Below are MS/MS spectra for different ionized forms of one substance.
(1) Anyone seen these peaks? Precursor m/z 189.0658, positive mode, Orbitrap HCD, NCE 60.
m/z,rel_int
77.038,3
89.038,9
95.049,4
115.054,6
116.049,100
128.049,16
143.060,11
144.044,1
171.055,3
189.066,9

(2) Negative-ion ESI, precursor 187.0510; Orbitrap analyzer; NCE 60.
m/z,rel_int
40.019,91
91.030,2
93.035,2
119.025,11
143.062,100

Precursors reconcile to 188.0585 from 189.0658 as [M+H]+, 188.0583 from 187.0510 as [M-H]-.
Question: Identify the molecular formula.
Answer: C10H8N2O2
Question: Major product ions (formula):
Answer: from the [M+H]+ precursor, 171.055 C10H7N2O+, 143.060 C9H7N2+, 128.049 C9H6N+
Question: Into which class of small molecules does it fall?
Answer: Organoheterocyclic compounds / Azoles
Question: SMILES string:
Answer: [nH]1c(C(=O)O)cnc1-c1ccccc1
